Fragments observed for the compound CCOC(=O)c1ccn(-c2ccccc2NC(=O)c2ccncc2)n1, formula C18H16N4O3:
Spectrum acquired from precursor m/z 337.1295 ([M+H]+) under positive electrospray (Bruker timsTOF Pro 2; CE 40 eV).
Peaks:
78.035 [107], 106.030 [191], 116.051 [50], 143.061 [66], 168.057 [153], 186.067 [39], 212.046 [34], 220.088 [178], 232.076 [59], 246.091 [112], 247.098 [999], 273.078 [83]
